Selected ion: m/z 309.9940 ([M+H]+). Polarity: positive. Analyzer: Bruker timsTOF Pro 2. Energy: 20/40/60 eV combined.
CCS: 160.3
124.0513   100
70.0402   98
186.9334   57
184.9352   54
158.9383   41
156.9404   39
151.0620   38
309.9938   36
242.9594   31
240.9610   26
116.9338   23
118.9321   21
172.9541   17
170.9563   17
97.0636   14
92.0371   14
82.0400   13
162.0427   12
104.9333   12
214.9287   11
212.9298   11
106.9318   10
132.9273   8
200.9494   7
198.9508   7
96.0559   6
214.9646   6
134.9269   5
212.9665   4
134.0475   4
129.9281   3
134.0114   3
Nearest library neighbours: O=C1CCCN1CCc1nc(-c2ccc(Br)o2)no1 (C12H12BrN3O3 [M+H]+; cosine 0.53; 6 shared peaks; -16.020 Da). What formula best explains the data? C10H8BrN5O2. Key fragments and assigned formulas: 240.9610 C8H6BrN2O2+; 184.9352 C5H2BrN2O+; 70.0402 C2H4N3+. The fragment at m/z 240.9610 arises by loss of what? C2H3N3. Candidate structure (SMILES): c1(-c2ccc(Br)o2)noc(CCn2cncn2)n1.
